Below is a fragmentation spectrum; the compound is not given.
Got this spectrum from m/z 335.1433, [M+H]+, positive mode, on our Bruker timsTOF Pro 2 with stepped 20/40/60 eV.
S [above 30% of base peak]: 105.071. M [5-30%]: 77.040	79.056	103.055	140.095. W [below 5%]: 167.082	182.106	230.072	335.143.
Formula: C17H22N2O3S
Smiles: Cc1ccc(CS(=O)CC(=O)Nc2cc(C(C)(C)C)no2)cc1
